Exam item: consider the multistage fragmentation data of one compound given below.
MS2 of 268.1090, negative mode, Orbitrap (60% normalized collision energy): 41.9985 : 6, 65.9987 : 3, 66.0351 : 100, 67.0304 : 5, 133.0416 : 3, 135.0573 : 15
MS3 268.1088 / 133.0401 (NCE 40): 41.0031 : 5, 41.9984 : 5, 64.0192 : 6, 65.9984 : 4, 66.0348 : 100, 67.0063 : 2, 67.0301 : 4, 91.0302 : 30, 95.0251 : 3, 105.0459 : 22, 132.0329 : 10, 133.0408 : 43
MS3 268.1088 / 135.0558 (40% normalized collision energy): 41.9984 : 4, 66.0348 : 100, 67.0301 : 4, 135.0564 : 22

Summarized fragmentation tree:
C15H14N3O2-, minus C8H9NO gives C7H5N2O-
C15H14N3O2-, minus C8H7NO gives C7H7N2O-
adduct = [M-H]-
formula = C15H15N3O2
smiles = O=C(NCc1ccccc1)c1cc(=O)[nH]c(C2CC2)n1
